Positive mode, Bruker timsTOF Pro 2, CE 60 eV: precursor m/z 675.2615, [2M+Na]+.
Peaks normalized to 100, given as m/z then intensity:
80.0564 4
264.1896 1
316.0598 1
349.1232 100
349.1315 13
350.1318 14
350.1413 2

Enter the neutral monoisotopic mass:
326.1354
Give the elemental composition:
C15H17F3N4O
